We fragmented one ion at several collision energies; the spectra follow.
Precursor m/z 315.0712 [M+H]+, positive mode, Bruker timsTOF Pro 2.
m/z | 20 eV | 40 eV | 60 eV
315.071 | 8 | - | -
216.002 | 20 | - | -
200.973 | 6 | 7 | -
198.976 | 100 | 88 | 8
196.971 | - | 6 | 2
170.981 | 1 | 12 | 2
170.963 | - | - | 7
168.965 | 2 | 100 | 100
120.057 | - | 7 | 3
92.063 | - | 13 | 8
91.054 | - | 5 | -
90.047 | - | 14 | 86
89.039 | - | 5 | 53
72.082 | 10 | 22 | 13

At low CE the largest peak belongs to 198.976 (C8H8BrO+); by high CE, 168.965 (C7H6Br+) is largest.
{"fragments": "216.002 C8H11BrNO+, 198.976 C8H8BrO+, 170.981 C7H8Br+, 168.965 C7H6Br+, 92.063 C7H8+, 90.047 C7H6+, 89.039 C7H5+, 72.082 C4H10N+", "formula": "C13H19BrN2O2", "smiles": "COc1ccc(Br)cc1CNC(=O)C(N)C(C)C"}
